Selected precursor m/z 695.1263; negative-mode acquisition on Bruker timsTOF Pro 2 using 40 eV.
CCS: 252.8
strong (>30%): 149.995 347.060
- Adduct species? [2M-H]-
- Anyone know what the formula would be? C13H12F4N4OS
- Which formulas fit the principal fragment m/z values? 149.995 C3H2F2N3S-
- Which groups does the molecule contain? urea; benzene ring; aryl fluoride
- Structure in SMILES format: CCC(NC(=O)Nc1nnc(C(F)F)s1)c1cc(F)ccc1F
